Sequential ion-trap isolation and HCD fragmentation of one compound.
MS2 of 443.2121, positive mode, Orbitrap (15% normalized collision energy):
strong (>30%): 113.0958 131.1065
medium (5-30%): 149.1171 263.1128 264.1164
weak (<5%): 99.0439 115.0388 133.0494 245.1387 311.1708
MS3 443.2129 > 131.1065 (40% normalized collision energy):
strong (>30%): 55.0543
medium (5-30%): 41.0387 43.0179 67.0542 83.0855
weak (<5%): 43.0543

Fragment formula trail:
C18H35O12+ -(C11H20O10)-> C7H15O2+
1. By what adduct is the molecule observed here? [M+H]+
2. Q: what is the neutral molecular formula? C18H34O12
3. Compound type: Lipids and lipid-like molecules > Fatty Acyls > Fatty acyl glycosides
4. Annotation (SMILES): CC(C)C(O)(CO)CCOC1OC(COC2OCC(O)(CO)C2O)C(O)C(O)C1O
